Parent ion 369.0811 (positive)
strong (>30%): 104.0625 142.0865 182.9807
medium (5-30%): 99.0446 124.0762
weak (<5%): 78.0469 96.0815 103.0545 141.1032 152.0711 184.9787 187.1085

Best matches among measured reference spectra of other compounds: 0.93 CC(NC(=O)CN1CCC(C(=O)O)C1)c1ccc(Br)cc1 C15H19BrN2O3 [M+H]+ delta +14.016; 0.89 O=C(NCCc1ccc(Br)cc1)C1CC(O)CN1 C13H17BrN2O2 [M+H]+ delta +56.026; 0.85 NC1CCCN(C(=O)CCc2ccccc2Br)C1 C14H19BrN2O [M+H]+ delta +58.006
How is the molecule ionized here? [M+H]+
exact_mass_neutral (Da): 368.0736
MolecularFormula: C16H21BrN2O3
Deduced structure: CC(NC(=O)CN1CCCC(C(=O)O)C1)c1ccc(Br)cc1
Instrument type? Bruker timsTOF Pro 2
Energy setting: 40 eV
Collision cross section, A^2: 185.3
